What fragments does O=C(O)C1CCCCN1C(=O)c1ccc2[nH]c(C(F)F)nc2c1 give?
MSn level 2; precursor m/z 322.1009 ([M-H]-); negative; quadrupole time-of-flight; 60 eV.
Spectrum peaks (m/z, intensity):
127.031(100%)|147.036(63%)|128.072(41%)|146.028(27%)|166.034(25%)|257.096(21%)|258.105(8%)|209.072(7%)
